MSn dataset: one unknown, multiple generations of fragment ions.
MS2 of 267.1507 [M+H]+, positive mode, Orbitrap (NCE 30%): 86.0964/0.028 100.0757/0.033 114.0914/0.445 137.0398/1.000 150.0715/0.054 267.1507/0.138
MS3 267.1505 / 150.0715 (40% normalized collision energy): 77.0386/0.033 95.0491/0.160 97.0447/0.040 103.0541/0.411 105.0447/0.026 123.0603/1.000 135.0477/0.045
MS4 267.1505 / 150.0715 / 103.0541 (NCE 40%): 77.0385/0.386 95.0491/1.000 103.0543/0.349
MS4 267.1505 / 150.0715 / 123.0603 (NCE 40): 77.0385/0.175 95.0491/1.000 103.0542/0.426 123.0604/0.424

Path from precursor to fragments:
C14H20FN2O2+, minus C5H11NO2 gives C9H9FN+, minus CH2FN gives C8H7+
C14H20FN2O2+, minus C5H11NO2 gives C9H9FN+, minus CHN gives C8H8F+
Q: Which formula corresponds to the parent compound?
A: C14H19FN2O2
Q: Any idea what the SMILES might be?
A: Cc1cc(C(=O)NCC2CN(C)CCO2)ccc1F
